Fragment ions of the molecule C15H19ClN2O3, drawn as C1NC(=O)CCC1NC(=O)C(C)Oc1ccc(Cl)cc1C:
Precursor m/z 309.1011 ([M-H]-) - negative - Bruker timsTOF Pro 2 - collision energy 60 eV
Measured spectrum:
[77.0392,2] = C6H5-
[105.0353,15] = C7H5O-
[141.0106,100] = C7H6ClO-
CCS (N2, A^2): 174.8
